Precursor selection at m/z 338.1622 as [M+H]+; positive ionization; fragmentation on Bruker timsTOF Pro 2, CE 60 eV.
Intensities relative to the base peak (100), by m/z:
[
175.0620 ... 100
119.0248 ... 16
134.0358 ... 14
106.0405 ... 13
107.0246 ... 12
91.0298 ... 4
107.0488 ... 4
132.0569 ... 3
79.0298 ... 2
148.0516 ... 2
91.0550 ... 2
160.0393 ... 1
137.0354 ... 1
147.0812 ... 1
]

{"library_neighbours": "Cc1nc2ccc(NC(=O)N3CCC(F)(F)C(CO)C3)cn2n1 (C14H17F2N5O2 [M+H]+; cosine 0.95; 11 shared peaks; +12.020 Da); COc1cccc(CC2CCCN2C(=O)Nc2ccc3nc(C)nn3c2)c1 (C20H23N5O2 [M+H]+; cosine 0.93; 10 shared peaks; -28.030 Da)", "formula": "C18H19N5O2", "fragments": "175.0620 C8H7N4O+, 132.0569 C7H6N3+, 107.0488 C7H7O+, 91.0298 C5H3N2+", "smiles": "Cc1nc2ccc(NC(=O)N3CCCC3c3ccc(O)cc3)cn2n1"}
